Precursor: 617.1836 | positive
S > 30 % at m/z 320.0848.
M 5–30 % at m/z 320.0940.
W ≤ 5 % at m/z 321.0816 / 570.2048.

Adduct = [2M+Na]+
Formula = C15H14F3NO2
Instrument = Bruker timsTOF Pro 2
Collision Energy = 20 eV
Ccs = 237.2
